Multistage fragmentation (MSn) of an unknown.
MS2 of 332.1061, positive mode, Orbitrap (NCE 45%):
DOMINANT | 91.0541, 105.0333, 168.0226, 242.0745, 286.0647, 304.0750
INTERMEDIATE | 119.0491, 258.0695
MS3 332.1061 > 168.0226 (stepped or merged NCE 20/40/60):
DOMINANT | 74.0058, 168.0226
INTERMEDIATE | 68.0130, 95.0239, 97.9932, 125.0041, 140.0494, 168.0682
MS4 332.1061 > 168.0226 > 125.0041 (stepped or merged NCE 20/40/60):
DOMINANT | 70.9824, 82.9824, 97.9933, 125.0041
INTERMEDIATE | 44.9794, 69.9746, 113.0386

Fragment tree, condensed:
C16H18N3O3S+ -(C10H12O2)-> C6H6N3OS+ -(C2H3O)-> C4H3N3S+
adduct	[M+H]+
formula	C16H17N3O3S
smiles	CCOC(=O)c1cnc(SC)nc1NCC(=O)c1ccccc1
